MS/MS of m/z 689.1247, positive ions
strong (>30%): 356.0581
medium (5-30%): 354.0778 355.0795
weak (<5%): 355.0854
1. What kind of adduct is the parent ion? [2M+Na]+
2. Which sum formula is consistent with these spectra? C16H15NO5S
3. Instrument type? Bruker timsTOF Pro 2
4. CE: stepped 20/40/60 eV
5. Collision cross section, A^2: 237.6
